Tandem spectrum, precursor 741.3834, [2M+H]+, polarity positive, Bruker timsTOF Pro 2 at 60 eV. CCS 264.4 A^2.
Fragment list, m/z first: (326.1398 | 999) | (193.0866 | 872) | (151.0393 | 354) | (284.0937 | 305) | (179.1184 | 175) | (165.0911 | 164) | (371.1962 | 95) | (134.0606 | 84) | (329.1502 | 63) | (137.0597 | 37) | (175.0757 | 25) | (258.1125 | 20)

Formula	C21H26N2O4
Smiles	CCCOc1cc(OC)ccc1C(=O)Nc1cc(C(=O)NCC)ccc1C
Name	N-[5-(ethylcarbamoyl)-2-methylphenyl]-4-methoxy-2-propoxybenzamide
